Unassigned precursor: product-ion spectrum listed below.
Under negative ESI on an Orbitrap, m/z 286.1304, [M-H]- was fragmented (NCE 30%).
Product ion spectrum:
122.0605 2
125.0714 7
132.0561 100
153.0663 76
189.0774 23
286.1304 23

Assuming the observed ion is [M-H]-, M is 286.1304 + 1.0073 = 287.1377 Da.
Mass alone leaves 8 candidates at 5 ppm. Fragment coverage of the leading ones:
C14H25NOS2 -0.3 ppm, 12%
C9H18ClN9 +1.1 ppm, 60%
C14H17N5O2 -1.9 ppm, 100%
Preferred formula C14H17N5O2 -- -1.9 ppm, RDBE 9, strongest fragment support.
With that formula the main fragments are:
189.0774 C9H9N4O-, loss of C5H7NO
153.0663 C7H9N2O2-, loss of C7H7N3
132.0561 C7H6N3-, loss of C7H10N2O2
125.0714 C6H9N2O-, loss of C8H7N3O
This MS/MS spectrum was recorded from O=C(CNC(=O)C1CCCN1)Nc1ccc2cn[nH]c2c1, which has the formula C14H17N5O2.
